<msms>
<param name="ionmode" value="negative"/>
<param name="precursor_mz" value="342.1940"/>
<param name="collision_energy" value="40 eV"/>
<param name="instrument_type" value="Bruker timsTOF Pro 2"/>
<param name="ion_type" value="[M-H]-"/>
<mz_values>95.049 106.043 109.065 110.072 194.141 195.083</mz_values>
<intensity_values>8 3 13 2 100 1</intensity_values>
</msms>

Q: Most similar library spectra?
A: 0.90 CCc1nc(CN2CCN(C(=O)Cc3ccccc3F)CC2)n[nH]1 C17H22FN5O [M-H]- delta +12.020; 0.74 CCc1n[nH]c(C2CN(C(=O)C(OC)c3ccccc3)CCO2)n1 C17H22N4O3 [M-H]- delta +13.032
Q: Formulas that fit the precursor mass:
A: C18H25N5O2 (+1.3 ppm), C12H31Cl2N7 (-1.5 ppm), C10H29N7O4S (+3.2 ppm), C11H30N5O5P (+8.2 ppm), C15H29N5O2S (-8.5 ppm); 29 CHNOPSFCl formulas within 10 ppm
Q: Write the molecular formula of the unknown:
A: C18H25N5O2
Q: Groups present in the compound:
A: amide, methoxy, tertiary amine, benzene ring, piperazine
Q: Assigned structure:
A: CCc1nc(CN2CCN(C(=O)Cc3ccc(OC)cc3)CC2)n[nH]1
Q: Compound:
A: 1-{4-[(5-ethyl-1H-1,2,4-triazol-3-yl)methyl]piperazin-1-yl}-2-(4-methoxyphenyl)ethan-1-one
